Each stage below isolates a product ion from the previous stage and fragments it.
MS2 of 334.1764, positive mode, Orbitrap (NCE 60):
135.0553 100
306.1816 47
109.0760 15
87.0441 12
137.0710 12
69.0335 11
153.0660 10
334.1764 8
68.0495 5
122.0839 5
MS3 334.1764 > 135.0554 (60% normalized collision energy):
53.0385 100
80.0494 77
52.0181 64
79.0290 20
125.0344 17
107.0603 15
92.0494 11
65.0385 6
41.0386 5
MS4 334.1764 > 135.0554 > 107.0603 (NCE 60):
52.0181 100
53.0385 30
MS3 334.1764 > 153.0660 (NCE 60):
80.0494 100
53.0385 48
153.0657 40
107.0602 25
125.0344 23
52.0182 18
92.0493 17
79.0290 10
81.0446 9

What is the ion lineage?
C17H24N3O4+ -(C10H17NO3)-> C7H7N2O+ -(CO)-> C6H7N2+
Adduct: [M+H]+
Formula: C17H23N3O4
Smiles: O=C(O)C1CCC(C2CCN(C(=O)c3cnc4n3CCC4)CC2)O1
